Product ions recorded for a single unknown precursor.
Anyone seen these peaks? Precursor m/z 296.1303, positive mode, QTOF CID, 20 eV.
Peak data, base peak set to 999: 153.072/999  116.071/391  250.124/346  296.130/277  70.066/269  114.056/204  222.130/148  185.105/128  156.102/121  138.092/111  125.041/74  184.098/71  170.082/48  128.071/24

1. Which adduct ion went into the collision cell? [M+H]+
2. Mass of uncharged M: 295.1220
3. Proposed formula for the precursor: C15H19FNO4+
4. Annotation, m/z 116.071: C5H10NO2+
5. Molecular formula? C15H18FNO4
6. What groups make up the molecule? carboxylic acid; amide; benzene ring; pyrrolidine; aryl fluoride
7. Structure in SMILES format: CCC(Oc1ccccc1F)C(=O)N1CCCC1C(=O)O
